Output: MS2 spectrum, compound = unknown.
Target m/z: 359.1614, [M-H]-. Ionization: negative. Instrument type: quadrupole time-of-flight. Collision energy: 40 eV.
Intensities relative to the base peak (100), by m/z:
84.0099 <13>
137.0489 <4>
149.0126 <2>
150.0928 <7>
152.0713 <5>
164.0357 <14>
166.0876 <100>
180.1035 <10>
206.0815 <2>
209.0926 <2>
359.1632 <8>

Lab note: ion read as [M-H]-, so M = 359.1614 + 1.0073 = 360.1687 Da.
We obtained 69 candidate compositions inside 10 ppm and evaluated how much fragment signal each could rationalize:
C19H24N2O5 +0.4 ppm, 100%
C12H24N8O3S -1.5 ppm, 100%
C16H25FN2O6 -2.7 ppm, 100%
C14H25ClN6O3 +2.8 ppm, 100%
Coverage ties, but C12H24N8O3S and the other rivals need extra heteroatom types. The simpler C19H24N2O5 is right (+0.4 ppm; RDBE 9).
Peak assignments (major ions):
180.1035 C10H14NO2-, loss of C9H9NO3
166.0876 C9H12NO2-, loss of C10H11NO3
164.0357 C8H6NO3-, loss of C11H17NO2
152.0713 C8H10NO2-, loss of C11H13NO3
150.0928 C9H12NO-, loss of C10H11NO4
137.0489 C7H7NO2-, loss of C12H16NO3
84.0099 C3H2NO2-, loss of C16H21NO3
Assigned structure COc1cc(NC(=O)CN2C(=O)CC3(CCCCC3)C2=O)cc(OC)c1; molecular formula C19H24N2O5.
